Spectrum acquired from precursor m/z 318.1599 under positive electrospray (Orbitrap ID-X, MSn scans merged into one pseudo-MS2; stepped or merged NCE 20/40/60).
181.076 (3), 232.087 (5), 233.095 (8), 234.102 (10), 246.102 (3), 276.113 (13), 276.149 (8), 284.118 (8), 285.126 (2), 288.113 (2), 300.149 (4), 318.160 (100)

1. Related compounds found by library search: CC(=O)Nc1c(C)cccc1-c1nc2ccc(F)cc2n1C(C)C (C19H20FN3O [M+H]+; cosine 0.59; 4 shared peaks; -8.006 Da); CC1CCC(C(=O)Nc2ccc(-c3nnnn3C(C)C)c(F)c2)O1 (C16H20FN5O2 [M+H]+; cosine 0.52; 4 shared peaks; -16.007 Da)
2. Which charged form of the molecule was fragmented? [M+H]+
3. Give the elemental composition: C20H19N3O
4. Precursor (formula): C20H20N3O+
5. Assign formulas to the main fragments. 284.118 C19H14N3+; 276.113 C17H14N3O+; 234.102 C15H12N3+
6. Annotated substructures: ketone; benzene ring; pyridine; pyrazole
7. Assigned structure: CC1(C)CC(=O)c2c(nn(-c3ccccc3)c2-c2cccnc2)C1
